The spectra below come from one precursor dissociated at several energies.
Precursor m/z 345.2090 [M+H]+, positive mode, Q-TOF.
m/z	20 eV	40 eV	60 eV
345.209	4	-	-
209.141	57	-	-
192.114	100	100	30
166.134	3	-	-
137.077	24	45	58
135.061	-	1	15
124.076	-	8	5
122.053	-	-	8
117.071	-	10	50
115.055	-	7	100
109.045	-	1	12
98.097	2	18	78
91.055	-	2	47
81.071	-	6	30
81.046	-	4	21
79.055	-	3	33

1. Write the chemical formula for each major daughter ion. 209.141 C10H17N4O+, 192.114 C10H14N3O+, 137.077 C9H10F+, 135.061 C9H8F+, 109.045 C7H6F+, 98.097 C6H12N+, 81.071 C6H9+
2. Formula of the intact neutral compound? C19H25FN4O
3. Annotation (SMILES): Cc1ccc(C(C)NC(=O)N2CCC(Cn3cccn3)CC2)cc1F
4. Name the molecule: N-[1-(3-fluoro-4-methylphenyl)ethyl]-4-[(1H-pyrazol-1-yl)methyl]piperidine-1-carboxamide
